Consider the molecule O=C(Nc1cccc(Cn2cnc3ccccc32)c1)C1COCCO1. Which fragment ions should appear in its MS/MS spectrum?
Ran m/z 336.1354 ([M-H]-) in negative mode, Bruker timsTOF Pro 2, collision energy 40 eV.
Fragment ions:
72.994 5
101.024 3 C4H5O3-
117.046 100 C7H5N2-
118.028 2 C7H4NO-
222.103 32 C14H12N3-
248.082 11 C15H10N3O-
336.137 9 C19H18N3O3-
CCS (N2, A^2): 190.1
